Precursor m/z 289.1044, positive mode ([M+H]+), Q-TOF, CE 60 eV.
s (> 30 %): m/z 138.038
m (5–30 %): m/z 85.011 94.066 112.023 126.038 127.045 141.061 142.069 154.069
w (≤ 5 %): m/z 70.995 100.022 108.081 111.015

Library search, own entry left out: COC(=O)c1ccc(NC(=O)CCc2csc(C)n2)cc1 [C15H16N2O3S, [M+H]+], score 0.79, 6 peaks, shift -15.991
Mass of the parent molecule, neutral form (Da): 288.0966
Candidate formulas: C14H15F3O3 (-0.7 ppm), C12H20N2O2S2 (+1.7 ppm), C17H14F2O2 (+3.3 ppm); 41 CHNOPSFCl formulas within 10 ppm
Suggest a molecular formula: C12H20N2O2S2
What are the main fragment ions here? 154.069 C8H12NS+, 142.069 C7H12NS+, 141.061 C7H11NS+, 138.038 C7H8NS+, 127.045 C6H9NS+, 126.038 C6H8NS+, 112.023 C5H6NS+, 70.995 C3H3S+
Which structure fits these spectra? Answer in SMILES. CC(C)c1nc(CCNS(=O)(=O)C2(C)CC2)cs1
Name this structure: 1-methyl-N-{2-[2-(propan-2-yl)-1,3-thiazol-4-yl]ethyl}cyclopropane-1-sulfonamide
